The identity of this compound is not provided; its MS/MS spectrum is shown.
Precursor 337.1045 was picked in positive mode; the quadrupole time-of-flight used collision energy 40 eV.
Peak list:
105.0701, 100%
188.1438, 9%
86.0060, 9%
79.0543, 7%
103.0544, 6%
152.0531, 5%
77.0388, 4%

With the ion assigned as [M+H]+, the free molecule has mass 337.1045 - 1.0073 = 336.0972.
Within 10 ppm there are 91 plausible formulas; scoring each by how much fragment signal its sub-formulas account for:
C15H20Cl2F2N2 +0.2 ppm, 90%
C14H14F2N6S +1.0 ppm, 93%
C13H21FN2O3S2 -1.6 ppm, 100%
C16H20N2O2S2 +1.8 ppm, 100%
C11H15F3N6OS -2.4 ppm, 93%
Tied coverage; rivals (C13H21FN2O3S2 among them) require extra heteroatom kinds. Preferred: C16H20N2O2S2, +1.8 ppm, RDBE 8.
Candidate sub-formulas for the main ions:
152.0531 C8H10NS+, loss of C8H11NO2S
105.0701 C8H9+, loss of C8H12N2O2S2
103.0544 C8H7+, loss of C8H14N2O2S2
86.0060 C3H4NS+, loss of C13H17NO2S
79.0543 C6H7+, loss of C10H14N2O2S2
77.0388 C6H5+, loss of C10H16N2O2S2; phenyl
Putative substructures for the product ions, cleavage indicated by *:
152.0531 *CCCCC(*)c1nccs1
105.0701 *CCc1ccccc1
103.0544 *CCc1ccccc1
86.0060 *c1nccs1
Record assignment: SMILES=O=S(=O)(CCc1ccccc1)N1CCCCC1c1nccs1; formula=C16H20N2O2S2
